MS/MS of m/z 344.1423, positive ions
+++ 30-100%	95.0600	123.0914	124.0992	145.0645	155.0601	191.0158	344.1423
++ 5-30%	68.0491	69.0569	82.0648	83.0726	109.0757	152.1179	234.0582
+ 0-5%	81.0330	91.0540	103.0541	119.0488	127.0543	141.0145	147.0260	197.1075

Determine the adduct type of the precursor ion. [M+H]+
Formulas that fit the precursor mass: C16H23FNO4P (+0.4 ppm), C18H21N3O2S (-1.2 ppm), C13H21F4N3OS (+2.6 ppm), C20H22ClNO2 (+3.3 ppm), C15H22FN3O3S (-4.6 ppm); 28 CHNOPSFCl formulas within 5 ppm
What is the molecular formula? C18H21N3O2S
Loss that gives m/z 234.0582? C6H10N2
Any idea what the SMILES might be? CCn1cc(CN(C)S(=O)(=O)c2ccc3ccccc3c2)c(C)n1
MS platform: Orbitrap ID-X
Energy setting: NCE 15/20/45/60 merged
